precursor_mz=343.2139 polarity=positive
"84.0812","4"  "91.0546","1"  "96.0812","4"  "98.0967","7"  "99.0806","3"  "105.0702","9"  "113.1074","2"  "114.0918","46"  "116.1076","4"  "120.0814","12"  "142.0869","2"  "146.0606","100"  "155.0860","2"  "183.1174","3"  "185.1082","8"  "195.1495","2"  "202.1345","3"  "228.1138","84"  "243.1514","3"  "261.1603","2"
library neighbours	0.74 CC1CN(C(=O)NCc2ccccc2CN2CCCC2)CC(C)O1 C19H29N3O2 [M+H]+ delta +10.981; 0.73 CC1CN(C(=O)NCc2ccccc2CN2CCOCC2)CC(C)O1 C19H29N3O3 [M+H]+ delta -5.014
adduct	[M+H]+
neutral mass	342.2056
candidate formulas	C11H28ClFN8O (+2.2 ppm), C19H26N4O2 (+3.1 ppm), C14H26F4N4O (+6.9 ppm); 32 CHNOPSFCl formulas within 10 ppm
formula	C19H26N4O2
fragments	228.1138 C13H14N3O+, 185.1082 C12H13N2+, 146.0606 C9H8NO+, 120.0814 C8H10N+, 114.0918 C6H12NO+, 105.0702 C8H9+, 98.0967 C6H12N+, 96.0812 C6H10N+
smiles	Cc1nccn1Cc1cccc(CNC(=O)N2CCCC2(C)CO)c1
instrument	Bruker timsTOF Pro 2
collision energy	40 eV
ccs	176.3
